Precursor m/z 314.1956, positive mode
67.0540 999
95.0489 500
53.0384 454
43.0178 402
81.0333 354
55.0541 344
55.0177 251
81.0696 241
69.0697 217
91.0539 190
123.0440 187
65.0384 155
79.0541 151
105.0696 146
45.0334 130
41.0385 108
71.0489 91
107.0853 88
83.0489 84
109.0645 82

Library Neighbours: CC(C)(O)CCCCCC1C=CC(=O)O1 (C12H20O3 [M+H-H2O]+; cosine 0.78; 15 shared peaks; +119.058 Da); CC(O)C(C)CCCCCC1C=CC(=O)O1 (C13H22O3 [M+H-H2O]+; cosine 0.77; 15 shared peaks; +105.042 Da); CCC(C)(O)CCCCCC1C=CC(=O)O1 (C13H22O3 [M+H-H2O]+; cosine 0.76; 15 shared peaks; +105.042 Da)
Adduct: [M+NH4]+
Candidate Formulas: C14H26F2O2S (-1.3 ppm), C10H25N4O4P (+1.5 ppm), C16H24O5 (-2.0 ppm), C12H20F4N4 (-2.1 ppm); 10 CHNOPSFCl formulas within 5 ppm
Formula: C16H24O5
Precursor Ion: C16H28NO5+
Rdbe: 5
Groups: ketone, alcohol, methoxy, epoxide, prenyl
Smiles: COC1C(=O)CCC2(CO2)C1(O)C1(C)OC1CC=C(C)C
Name: Ovalicin
Reported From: Pseudallescheria boydii
Instrument: Orbitrap ID-X
Collision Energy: NCE 60
